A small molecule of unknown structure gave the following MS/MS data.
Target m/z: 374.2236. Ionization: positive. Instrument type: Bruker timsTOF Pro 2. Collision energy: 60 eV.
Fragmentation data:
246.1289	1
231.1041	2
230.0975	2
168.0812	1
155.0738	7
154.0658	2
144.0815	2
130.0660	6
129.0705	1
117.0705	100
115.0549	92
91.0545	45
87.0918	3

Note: [M+H]+ assumed; M = 374.2236 - 1.0073 = 373.2163 Da.
Mass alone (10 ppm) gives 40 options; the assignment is C24H27N3O, error +2.4 ppm, RDBE 13.
Main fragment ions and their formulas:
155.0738 C11H9N+, loss of C13H19N2O
130.0660 C9H8N+, loss of C15H20N2O; indolylmethyl (quinolinium)
117.0705 C9H9+, loss of C15H19N3O
115.0549 C9H7+, loss of C15H21N3O
91.0545 C7H7+, loss of C17H21N3O; benzyl/tropylium
Annotated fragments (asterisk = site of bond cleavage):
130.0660 *Cc1c[nH]c2ccccc12
117.0705 *CC=Cc1ccccc1
115.0549 *CC=Cc1ccccc1
Our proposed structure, O=C(CCc1c[nH]c2ccccc12)N1CCN(CC=Cc2ccccc2)CC1, matches the formula C24H27N3O.
